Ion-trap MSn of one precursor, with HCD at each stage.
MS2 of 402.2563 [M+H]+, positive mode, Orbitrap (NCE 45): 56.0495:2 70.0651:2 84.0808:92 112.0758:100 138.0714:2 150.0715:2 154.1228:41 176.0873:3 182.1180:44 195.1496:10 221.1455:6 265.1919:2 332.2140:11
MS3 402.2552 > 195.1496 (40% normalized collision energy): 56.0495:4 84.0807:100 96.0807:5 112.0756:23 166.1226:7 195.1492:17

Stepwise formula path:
C23H33FN3O2+ -(C12H14FNO)-> C11H19N2O+
Question: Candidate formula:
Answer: C23H32FN3O2
Question: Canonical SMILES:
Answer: CCCC(=O)N1CCCC(C(=O)N2CCC(N3CCc4cc(F)ccc43)CC2)C1
